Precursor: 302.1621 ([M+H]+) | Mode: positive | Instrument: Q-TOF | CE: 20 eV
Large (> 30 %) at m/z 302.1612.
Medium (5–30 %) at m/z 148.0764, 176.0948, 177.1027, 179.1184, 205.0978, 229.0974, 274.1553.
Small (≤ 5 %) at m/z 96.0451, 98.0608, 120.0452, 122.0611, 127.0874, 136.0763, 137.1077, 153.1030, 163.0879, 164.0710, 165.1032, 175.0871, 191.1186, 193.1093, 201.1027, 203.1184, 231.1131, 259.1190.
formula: C15H19N5O2
name: 2-[4-(1-ethyl-1H-1,2,3-triazole-5-carbonyl)piperazin-1-yl]phenol
smiles: CCn1nncc1C(=O)N1CCN(c2ccccc2O)CC1
